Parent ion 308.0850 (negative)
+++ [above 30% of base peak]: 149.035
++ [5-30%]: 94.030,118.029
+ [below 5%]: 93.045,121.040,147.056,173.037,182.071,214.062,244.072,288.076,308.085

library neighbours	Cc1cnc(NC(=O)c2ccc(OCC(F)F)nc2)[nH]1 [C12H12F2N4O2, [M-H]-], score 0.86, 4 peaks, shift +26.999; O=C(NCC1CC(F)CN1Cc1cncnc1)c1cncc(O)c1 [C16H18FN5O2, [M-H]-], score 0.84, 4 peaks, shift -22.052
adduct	[M-H]-
formula	C14H13F2N3O3
smiles	C(=O)(Nc1ccc(C)nc1O)c1cccc(OCC(F)F)n1
instrument	Bruker timsTOF Pro 2
collision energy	40 eV
ccs	169.3
